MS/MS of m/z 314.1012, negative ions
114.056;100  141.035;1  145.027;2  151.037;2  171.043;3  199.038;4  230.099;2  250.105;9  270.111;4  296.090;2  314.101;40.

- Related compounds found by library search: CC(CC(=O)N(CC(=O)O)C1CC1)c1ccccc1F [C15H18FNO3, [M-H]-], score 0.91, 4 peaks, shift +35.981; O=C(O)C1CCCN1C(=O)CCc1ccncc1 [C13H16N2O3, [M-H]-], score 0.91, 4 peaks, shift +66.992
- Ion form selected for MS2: [M-H]-
- Which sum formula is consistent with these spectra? C15H16F3NO3
- Product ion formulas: 270.111 C14H15F3NO-; 250.105 C14H14F2NO-; 199.038 C10H6F3O-; 171.043 C9H6F3-; 114.056 C5H8NO2-
- Any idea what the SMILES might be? O=C(O)C1CCCN1C(=O)CCc1ccc(C(F)(F)F)cc1
- MS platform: Bruker timsTOF Pro 2
- Which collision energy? stepped 20/40/60 eV
- Collision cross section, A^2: 170.9
